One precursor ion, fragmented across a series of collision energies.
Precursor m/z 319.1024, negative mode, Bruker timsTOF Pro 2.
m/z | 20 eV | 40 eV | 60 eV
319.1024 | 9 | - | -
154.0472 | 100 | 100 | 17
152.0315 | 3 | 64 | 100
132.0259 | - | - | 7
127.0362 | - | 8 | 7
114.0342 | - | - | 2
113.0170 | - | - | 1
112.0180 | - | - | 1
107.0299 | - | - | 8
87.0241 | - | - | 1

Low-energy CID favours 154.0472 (C8H6F2N-), whereas high-energy CID favours 152.0315 (C8H4F2N-).
Q: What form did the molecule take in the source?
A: [M-H]-
Q: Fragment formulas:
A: 154.0472 C8H6F2N-, 152.0315 C8H4F2N-
Q: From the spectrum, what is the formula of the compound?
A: C15H14F2N4O2
Q: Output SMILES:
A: Cc1cc(NC(=O)C(=O)N2CCc3c(F)cc(F)cc32)nn1C
Q: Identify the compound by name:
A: 2-(4,6-difluoro-2,3-dihydro-1H-indol-1-yl)-N-(1,5-dimethyl-1H-pyrazol-3-yl)-2-oxoacetamide
